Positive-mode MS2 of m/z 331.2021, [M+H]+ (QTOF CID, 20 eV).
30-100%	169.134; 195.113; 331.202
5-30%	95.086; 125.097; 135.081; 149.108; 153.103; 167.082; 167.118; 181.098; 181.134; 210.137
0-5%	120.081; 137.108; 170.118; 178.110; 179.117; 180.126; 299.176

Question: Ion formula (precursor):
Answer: C19H27N2O3+
Question: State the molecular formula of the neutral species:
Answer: C19H26N2O3
Question: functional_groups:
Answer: methoxy, benzene ring
Question: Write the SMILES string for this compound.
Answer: CCc1ccccc1OCc1nc(C2(COC)CCCCC2)no1
